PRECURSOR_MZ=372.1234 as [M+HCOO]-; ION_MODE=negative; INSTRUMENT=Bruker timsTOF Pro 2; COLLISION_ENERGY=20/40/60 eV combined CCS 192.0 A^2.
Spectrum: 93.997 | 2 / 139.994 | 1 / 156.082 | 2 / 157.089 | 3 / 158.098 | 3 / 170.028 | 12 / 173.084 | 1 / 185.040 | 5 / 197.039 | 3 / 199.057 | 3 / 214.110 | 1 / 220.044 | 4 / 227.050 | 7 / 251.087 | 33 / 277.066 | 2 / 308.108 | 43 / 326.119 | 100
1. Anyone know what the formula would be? C14H21N3O4S
2. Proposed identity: rac-2-[(3R,4S)-4-hydroxy-1-[4-(methylsulfamoyl)phenyl]pyrrolidin-3-yl]-N-methylacetamide
3. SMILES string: CNC(=O)CC1CN(c2ccc(S(=O)(=O)NC)cc2)CC1O
